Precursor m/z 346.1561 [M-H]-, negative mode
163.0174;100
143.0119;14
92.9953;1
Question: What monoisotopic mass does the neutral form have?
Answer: 347.1621
Question: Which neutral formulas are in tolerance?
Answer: C10H26FN5O5S (-1.4 ppm), C15H27Cl2N5 (-2.8 ppm), C16H21F4N3O (+3.7 ppm), C9H18F5N9 (+8.2 ppm); 49 CHNOPSFCl formulas within 10 ppm
Question: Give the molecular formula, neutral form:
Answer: C16H21F4N3O
Question: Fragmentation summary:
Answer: 163.0174 C7H3F4-, 143.0119 C7H2F3-
Question: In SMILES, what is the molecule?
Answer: CC(CNC(=O)c1ccc(F)c(C(F)(F)F)c1)N1CCN(C)CC1
Question: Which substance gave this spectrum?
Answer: 4-fluoro-N-[2-(4-methylpiperazin-1-yl)propyl]-3-(trifluoromethyl)benzamide
Question: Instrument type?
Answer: Bruker timsTOF Pro 2
Question: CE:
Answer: 40 eV
Question: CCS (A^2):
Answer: 181.6
